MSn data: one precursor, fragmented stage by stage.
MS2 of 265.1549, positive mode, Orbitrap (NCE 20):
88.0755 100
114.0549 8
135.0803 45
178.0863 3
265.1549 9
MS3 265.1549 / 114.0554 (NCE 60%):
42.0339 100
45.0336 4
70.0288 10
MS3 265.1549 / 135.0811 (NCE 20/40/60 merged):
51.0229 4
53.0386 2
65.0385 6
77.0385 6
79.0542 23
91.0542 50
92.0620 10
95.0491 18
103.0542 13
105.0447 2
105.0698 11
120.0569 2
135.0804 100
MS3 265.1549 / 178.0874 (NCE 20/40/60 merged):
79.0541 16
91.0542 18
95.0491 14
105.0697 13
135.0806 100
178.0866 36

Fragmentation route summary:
C14H21N2O3+, minus C9H13NO gives C5H8NO2+
C14H21N2O3+, minus C5H10N2O2 gives C9H11O+
C14H21N2O3+, minus C4H9NO gives C10H12NO2+
- Adduct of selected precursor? [M+H]+
- Which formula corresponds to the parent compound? C14H20N2O3
- Which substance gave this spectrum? N-[(3-methoxy-5-methylphenyl)methyl]morpholine-4-carboxamide
- Canonical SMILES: COc1cc(C)cc(CNC(=O)N2CCOCC2)c1
